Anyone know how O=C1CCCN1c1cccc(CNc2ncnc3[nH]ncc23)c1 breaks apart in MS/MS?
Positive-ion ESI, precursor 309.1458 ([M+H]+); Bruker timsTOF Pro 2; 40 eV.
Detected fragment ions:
**30-100%** 174.092
**5-30%** 146.097, 118.066, 130.067
**0-5%** 131.074, 119.073, 129.071, 132.081, 91.055
